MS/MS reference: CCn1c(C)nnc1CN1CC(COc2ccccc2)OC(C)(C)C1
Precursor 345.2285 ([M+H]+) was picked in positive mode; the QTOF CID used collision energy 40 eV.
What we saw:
# over 30%
234.1493 [C14H20NO2+]
# 5 to 30%
98.0607 [C5H8NO+] / 98.0972 [C6H12N+] / 113.1205 [C7H15N+] / 140.1075 [C8H14NO+] / 141.1153 [C6H13N4+]
# up to 5%
84.0813 [C5H10N+] / 85.0888 [C5H11N+] / 86.0967 [C5H12N+] / 107.0496 [C7H7O+] / 114.0923 [C6H12NO+] / 131.0499 [C9H7O+] / 133.0662 [C9H9O+] / 219.1266
CCS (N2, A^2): 186.1
